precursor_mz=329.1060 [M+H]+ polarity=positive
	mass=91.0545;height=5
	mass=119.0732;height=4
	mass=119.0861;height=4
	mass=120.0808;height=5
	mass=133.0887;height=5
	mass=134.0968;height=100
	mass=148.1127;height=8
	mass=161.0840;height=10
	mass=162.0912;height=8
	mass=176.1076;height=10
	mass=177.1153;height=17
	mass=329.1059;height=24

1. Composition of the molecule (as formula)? C18H17ClN2O2
2. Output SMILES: Cc1cc(C)c(NC(=O)COc2ccc(C#N)cc2Cl)c(C)c1
3. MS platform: Bruker timsTOF Pro 2
4. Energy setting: stepped 20/40/60 eV
5. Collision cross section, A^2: 181.3
